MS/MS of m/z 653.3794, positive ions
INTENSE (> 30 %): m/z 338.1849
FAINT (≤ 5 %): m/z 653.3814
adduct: [2M+Na]+
formula: C18H25N3O2
fragments: 338.1849 C18H25N3NaO2+
instrument: Bruker timsTOF Pro 2
collision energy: 20 eV
ccs: 261.3
